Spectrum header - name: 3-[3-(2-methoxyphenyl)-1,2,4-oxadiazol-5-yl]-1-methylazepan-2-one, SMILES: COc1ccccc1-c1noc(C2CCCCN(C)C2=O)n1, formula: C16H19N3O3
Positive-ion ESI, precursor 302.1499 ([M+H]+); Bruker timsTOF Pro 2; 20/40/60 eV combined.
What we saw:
84.0813=0.146 C5H10N+
98.0967=0.038 C6H12N+
126.0918=0.131 C7H12NO+
136.0761=0.025
154.0871=1.000
302.1510=0.034 C16H20N3O3+
CCS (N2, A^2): 166.8
